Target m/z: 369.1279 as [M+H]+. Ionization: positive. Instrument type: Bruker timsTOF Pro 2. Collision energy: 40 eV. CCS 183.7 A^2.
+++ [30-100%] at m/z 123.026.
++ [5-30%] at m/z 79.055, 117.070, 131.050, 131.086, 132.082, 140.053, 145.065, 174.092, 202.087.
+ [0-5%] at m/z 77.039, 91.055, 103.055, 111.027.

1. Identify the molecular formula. C20H20N2O3S
2. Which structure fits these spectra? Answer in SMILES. CC1(c2ccccc2)CC(=O)N(CC(=O)N2CCc3sccc3C2)C1=O
3. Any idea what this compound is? 3-methyl-1-(2-oxo-2-{4H,5H,6H,7H-thieno[3,2-c]pyridin-5-yl}ethyl)-3-phenylpyrrolidine-2,5-dione
